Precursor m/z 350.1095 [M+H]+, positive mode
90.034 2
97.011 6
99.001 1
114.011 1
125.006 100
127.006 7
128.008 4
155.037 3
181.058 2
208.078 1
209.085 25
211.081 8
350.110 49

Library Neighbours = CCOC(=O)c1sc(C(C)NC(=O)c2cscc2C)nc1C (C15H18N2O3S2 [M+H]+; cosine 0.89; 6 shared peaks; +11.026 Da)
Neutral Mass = 349.1016
Formula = C17H20ClN3OS
Fragments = 209.085 C11H14ClN2+; 125.006 C6H5OS+; 97.011 C5H5S+
Smiles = Cc1ccc(C(=O)NC2CCN(Cc3ccncc3Cl)CC2)s1
Name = N-{1-[(3-chloropyridin-4-yl)methyl]piperidin-4-yl}-5-methylthiophene-2-carboxamide
Instrument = Bruker timsTOF Pro 2
Collision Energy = 20/40/60 eV combined
Ccs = 181.3
